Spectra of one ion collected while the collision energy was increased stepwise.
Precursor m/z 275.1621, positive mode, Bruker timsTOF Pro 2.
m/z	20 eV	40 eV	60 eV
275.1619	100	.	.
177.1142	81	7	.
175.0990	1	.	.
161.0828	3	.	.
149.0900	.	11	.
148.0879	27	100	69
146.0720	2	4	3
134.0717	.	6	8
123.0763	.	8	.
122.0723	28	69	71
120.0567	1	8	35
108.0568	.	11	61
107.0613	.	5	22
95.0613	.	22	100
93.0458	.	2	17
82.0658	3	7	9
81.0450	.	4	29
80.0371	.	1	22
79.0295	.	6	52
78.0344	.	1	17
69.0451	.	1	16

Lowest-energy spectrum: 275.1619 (C13H19N6O+) on top. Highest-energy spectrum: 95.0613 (C5H7N2+) on top.
ADDUCT	[M+H]+
FRAGMENTS	177.1142 C9H13N4+, 148.0879 C8H10N3+, 122.0723 C6H8N3+, 120.0567 C6H6N3+, 108.0568 C5H6N3+, 107.0613 C6H7N2+, 95.0613 C5H7N2+, 93.0458 C5H5N2+
FORMULA	C13H18N6O
SMILES	CCc1nc(CN2CCN(c3ccncn3)CC2)no1
